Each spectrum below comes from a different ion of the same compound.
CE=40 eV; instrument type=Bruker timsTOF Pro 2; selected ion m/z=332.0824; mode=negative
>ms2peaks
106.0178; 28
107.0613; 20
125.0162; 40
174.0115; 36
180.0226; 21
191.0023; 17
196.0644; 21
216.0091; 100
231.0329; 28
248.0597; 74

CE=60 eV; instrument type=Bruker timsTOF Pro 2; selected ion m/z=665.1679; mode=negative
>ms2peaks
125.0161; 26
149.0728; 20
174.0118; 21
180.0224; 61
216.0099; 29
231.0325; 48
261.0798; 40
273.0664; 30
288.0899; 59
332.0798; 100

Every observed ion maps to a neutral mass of 333.0897 from 332.0824 as [M-H]-, 333.0876 from 665.1679 as [2M-H]-.
Write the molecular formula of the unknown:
C16H16ClN3O3
Note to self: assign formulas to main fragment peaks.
from the [2M-H]- precursor, 332.0798 C16H15ClN3O3-; 231.0325 C12H8ClN2O-; 180.0224 C9H7ClNO-; 149.0728 C8H9N2O-; 125.0161 C7H6Cl-
What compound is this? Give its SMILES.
O=C(O)CN(Cc1ccc(Cl)cc1)C(=O)c1cnn(C2CC2)c1
